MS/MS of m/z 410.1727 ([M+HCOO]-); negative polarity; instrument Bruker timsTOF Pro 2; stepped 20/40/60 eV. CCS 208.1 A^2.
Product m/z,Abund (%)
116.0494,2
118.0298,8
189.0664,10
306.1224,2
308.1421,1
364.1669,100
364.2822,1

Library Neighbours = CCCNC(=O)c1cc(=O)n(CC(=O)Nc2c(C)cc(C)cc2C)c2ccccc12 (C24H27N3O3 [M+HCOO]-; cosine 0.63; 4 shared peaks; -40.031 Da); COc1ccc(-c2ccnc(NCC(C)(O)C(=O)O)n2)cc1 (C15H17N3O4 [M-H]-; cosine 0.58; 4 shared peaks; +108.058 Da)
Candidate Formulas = C14H28F4NO3P (+0.6 ppm), C21H23N3O3 (+1.5 ppm), C18H27ClF3NO (+3.2 ppm), C11H24FN9O2S (-3.5 ppm), C11H21F6N7 (-4.8 ppm); 55 CHNOPSFCl formulas within 10 ppm
Formula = C21H23N3O3
Fragments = 364.1669 C21H22N3O3-; 189.0664 C10H9N2O2-; 118.0298 C7H4NO-
Smiles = O=C(Nc1cccc(C(=O)NCC)c1)c1ccc2c(c1)CCN2C(=O)CC
Name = N-[3-(ethylcarbamoyl)phenyl]-1-propanoyl-2,3-dihydro-1H-indole-5-carboxamide
